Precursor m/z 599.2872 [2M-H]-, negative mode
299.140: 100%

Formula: C17H20N2O3
Instrument: Bruker timsTOF Pro 2
Collision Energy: 20 eV
Ccs: 239.1
